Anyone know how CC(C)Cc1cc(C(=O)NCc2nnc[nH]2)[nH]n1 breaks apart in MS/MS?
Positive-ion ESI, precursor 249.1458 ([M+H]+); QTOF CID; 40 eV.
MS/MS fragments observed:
151.0871 100 C8H11N2O+
108.0322 15
150.1029 7 C8H12N3+
82.0406 4 C3H4N3+
80.0374 4 C4H4N2+
CCS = 163.8
